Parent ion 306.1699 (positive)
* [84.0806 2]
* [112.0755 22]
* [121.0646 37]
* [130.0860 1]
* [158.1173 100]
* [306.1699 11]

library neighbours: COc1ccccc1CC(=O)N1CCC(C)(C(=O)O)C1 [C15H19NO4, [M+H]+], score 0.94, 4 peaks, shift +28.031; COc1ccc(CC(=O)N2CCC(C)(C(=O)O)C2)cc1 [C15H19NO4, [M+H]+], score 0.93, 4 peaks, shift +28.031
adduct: [M+H]+
formula: C17H23NO4
diagnostic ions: 121.0646 = methoxybenzyl
smiles: CCOC(=O)C1CCN(C(=O)Cc2ccc(OC)cc2)CC1
instrument: Orbitrap ID-X
collision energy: NCE 30%
